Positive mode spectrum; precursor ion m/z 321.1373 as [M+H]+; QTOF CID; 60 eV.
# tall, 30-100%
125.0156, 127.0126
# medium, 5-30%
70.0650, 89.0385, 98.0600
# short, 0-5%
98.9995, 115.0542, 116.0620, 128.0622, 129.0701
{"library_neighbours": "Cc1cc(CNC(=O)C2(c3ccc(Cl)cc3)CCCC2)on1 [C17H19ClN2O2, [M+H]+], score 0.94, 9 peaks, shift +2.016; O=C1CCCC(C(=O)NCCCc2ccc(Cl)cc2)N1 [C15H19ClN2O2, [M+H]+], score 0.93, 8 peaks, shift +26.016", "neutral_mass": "320.1292", "formula": "C17H21ClN2O2", "smiles": "O=C1CCCC(C(=O)NCC2(c3ccc(Cl)cc3)CCC2)N1"}
